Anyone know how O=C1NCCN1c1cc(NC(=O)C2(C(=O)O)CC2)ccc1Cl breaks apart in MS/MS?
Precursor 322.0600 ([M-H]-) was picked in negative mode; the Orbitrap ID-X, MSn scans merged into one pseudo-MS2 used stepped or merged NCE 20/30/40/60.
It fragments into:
S [> 30 %]: 174.0672 210.0437 235.0641 242.0933 278.0697
M [5–30 %]: 41.9983 146.0360 322.0596
